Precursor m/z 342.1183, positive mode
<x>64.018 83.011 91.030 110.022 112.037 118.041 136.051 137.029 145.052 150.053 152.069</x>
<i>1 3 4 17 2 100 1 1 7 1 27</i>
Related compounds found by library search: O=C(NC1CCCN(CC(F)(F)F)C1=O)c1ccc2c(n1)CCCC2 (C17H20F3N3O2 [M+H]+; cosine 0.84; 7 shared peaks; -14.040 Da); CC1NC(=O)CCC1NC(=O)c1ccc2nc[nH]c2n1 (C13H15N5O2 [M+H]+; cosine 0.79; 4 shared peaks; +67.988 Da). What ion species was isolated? [M+H]+. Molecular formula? C14H14F3N5O2. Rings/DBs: 9. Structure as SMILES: O=C(NC1CCCN(CC(F)(F)F)C1=O)c1ccc2nc[nH]c2n1. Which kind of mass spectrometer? Bruker timsTOF Pro 2. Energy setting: 60 eV. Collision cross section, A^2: 174.9.
